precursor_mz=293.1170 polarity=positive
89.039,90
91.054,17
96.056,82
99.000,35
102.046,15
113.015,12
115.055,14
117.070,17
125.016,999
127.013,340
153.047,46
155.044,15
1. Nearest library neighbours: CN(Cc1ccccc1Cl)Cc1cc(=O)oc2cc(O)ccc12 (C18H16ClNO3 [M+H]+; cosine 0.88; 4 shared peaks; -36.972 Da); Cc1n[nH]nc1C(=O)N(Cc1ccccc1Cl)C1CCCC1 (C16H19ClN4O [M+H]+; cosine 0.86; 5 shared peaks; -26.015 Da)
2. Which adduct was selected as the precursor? [M+H]+
3. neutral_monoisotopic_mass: 292.1091
4. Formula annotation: C14H17ClN4O
5. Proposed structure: CC(NC(=O)C(C)(C)c1ccc(Cl)cc1)c1nc[nH]n1
6. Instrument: Bruker timsTOF Pro 2
7. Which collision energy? 60 eV
8. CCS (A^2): 170.6
